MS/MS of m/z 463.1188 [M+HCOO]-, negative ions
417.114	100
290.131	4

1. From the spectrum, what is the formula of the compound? C20H20ClFN4O3
2. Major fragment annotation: 417.114 C20H19ClFN4O3-, 290.131 C15H17FN3O2-
3. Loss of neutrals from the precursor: CH2O2 (formic acid from the adduct) to 417.114
4. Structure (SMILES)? COc1ccc(F)c2[nH]c(C(=O)NC3CCN(C(=O)c4cc(Cl)c[nH]4)CC3)cc12
5. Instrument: Orbitrap ID-X
6. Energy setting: 20% (normalized)
